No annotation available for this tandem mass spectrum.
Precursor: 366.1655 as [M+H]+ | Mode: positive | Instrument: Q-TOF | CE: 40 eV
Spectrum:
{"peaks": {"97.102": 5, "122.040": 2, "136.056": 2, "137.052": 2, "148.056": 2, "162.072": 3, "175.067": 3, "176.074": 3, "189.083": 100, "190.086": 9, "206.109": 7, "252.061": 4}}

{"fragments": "206.109 C11H13FN3+; 189.083 C11H10FN2+; 97.102 C7H13+", "formula": "C18H24FN3O2S", "smiles": "O=S(=O)(CC1CCCCC1)NCCc1ccn(-c2ccc(F)cc2)n1"}
